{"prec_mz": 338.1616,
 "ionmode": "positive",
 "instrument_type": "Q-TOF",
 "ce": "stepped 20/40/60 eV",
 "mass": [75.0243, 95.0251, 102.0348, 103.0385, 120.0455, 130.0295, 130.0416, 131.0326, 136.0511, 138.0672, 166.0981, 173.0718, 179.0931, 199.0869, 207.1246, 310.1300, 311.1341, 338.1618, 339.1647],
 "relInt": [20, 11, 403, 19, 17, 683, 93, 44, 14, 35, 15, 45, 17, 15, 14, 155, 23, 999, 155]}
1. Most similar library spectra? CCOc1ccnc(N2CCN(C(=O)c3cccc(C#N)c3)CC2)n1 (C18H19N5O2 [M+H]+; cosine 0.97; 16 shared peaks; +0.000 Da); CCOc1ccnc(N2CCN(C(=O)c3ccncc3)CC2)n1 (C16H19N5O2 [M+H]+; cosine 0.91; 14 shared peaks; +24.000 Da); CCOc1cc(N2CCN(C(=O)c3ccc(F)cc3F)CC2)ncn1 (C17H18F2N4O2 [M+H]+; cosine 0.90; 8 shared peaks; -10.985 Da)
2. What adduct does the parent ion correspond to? [M+H]+
3. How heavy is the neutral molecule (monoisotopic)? 337.1539
4. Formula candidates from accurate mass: C18H19N5O2 (+1.3 ppm), C10H24ClN9S (-6.1 ppm), C15H23N5O2S (-8.7 ppm), C16H29Cl2NO2 (-9.5 ppm); 38 CHNOPSFCl formulas within 10 ppm
5. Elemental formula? C18H19N5O2
6. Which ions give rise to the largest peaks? 310.1300 C16H16N5O2+; 173.0718 C10H9N2O+; 130.0416 C7H4N3+; 130.0295 C8H4NO+; 102.0348 C7H4N+
7. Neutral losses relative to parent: C2H4 (ethylene) to 310.1300
8. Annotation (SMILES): CCOc1ccnc(N2CCN(C(=O)c3ccc(C#N)cc3)CC2)n1
9. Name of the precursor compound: 4-[4-(4-ethoxypyrimidin-2-yl)piperazine-1-carbonyl]benzonitrile
